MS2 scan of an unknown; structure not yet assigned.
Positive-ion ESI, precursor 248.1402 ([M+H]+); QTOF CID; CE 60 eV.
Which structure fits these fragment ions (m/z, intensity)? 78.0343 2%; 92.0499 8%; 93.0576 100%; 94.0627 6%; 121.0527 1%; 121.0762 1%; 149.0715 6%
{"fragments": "149.0715 C8H9N2O+; 93.0576 C6H7N+; 92.0499 C6H6N+", "formula": "C13H17N3O2", "rdbe": "7", "groups": "amide, pyridine, pyrrolidine", "smiles": "Cc1cc(C(=O)NCC(=O)N2CCCC2)ccn1", "name": "2-methyl-N-[2-oxo-2-(pyrrolidin-1-yl)ethyl]pyridine-4-carboxamide"}
